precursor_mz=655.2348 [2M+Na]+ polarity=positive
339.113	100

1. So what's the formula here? C17H17FN2O3
2. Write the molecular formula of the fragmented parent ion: C34H34F2N4NaO6+
3. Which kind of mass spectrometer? Bruker timsTOF Pro 2
4. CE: 20/40/60 eV combined
5. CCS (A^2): 243.6
